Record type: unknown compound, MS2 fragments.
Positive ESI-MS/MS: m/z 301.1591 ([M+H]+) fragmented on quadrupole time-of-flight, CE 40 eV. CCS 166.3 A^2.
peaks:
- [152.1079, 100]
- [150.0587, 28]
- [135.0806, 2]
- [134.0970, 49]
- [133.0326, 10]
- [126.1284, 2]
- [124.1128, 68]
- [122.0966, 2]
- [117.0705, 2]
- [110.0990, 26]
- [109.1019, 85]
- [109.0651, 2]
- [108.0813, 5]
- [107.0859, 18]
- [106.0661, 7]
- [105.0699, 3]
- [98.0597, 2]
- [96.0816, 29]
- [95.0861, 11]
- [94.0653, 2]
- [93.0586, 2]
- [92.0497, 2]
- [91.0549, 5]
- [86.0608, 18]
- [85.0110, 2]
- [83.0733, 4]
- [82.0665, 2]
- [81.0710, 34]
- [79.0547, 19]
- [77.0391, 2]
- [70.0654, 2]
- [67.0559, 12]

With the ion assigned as [M+H]+, the free molecule has mass 301.1591 - 1.0073 = 300.1518.
Taking C14H24N2O3S from the 29 candidates at 10 ppm (+3.5 ppm error, RDBE 4).
Annotated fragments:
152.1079 C9H14NO+, loss of C5H11NO2S
150.0587 C5H12NO2S+, loss of C9H13NO
134.0970 C9H12N+, loss of C5H13NO3S
124.1128 C8H14N+, loss of C6H11NO3S
110.0990 C7H12N+, loss of C7H13NO3S
109.1019 C8H13+, loss of C6H12N2O3S
96.0816 C6H10N+, loss of C8H15NO3S
81.0710 C6H9+, loss of C8H16N2O3S
79.0547 C6H7+, loss of C8H18N2O3S
Portions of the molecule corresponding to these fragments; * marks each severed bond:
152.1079 *C(=O)N1CCCC1C1CCC1
150.0587 *NCC1CCCS1(=O)=O
124.1128 *N1CCCC1C1CCC1
109.1019 *CCCC(*)C1CCC1
Output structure O=C(NCC1CCCS1(=O)=O)N1CCCC1C1CCC1, formula C14H24N2O3S.
